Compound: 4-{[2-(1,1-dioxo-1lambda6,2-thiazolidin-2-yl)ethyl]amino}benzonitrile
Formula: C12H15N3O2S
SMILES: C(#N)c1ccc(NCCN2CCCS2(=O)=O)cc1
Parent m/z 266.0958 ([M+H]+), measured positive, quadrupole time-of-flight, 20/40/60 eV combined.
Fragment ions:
[145.076,1.00] | [148.043,0.46] | [266.096,0.16] | [143.061,0.15] | [128.050,0.09] | [102.035,0.08] | [117.053,0.08] | [116.050,0.06] | [118.066,0.06] | [84.082,0.05] | [91.055,0.04] | [90.036,0.03]
CCS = 163.5
